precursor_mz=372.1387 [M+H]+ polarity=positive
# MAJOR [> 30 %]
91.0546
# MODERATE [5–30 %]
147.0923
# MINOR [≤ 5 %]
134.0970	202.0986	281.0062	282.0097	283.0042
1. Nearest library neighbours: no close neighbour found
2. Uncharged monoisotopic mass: 371.1304
3. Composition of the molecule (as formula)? C19H21N3O3S
4. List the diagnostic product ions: 91.0546 = benzyl/tropylium
5. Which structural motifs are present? sulfonamide; benzene ring
6. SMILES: CCc1ccc(-c2noc(C(C)NS(=O)(=O)Cc3ccccc3)n2)cc1
7. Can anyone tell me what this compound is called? N-{1-[3-(4-ethylphenyl)-1,2,4-oxadiazol-5-yl]ethyl}-1-phenylmethanesulfonamide
8. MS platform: Bruker timsTOF Pro 2
9. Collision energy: 40 eV
10. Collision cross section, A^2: 188.1
